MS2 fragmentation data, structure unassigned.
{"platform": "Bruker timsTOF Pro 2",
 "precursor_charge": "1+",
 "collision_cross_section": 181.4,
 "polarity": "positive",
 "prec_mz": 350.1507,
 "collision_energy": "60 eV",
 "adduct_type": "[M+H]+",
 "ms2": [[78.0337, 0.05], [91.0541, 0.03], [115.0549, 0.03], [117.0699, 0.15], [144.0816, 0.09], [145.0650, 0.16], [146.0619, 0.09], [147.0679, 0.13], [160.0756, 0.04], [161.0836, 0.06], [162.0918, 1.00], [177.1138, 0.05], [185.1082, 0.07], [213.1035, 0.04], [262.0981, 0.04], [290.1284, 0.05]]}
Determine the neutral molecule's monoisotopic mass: 349.1426
Assign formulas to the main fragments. 162.0918 C10H12NO+, 161.0836 C10H11NO+, 147.0679 C9H9NO+, 146.0619 C9H8NO+, 145.0650 C10H9O+, 144.0816 C10H10N+, 117.0699 C9H9+, 78.0337 C5H4N+
Annotation, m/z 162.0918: C10H12NO+
Mass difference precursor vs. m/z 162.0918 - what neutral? C10H8N2O2
Formula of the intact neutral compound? C20H19N3O3
How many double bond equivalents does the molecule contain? 13
Groups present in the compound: amide; methoxy; benzene ring; pyridine
In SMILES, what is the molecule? COc1ccc(C)c2c1N(C(=O)c1cc(-c3cccnc3)on1)CCC2
Assigned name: 8-methoxy-5-methyl-1-[5-(pyridin-3-yl)-1,2-oxazole-3-carbonyl]-1,2,3,4-tetrahydroquinoline
